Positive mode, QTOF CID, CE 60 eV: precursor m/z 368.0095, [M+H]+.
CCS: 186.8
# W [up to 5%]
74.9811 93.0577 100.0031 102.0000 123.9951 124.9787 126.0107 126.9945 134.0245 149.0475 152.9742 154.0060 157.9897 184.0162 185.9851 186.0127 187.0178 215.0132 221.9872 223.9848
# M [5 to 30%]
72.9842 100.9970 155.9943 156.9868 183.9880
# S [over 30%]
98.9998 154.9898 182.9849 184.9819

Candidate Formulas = C16H6F4NO3P (+0.2 ppm), C16H7ClN5O2P (-1.0 ppm), C17H7Cl2N5O (-1.5 ppm), C16H11Cl2NO5 (+2.2 ppm), C13H10ClF3NO4P (+9.3 ppm); 138 CHNOPSFCl formulas within 10 ppm
Formula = C16H11Cl2NO5
Precursor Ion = C16H12Cl2NO5+
Name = methyl 2-chloro-5-(7-chloro-1,3-dioxaindane-5-amido)benzoate
Smiles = COC(=O)c1cc(NC(=O)c2cc(Cl)c3c(c2)OCO3)ccc1Cl
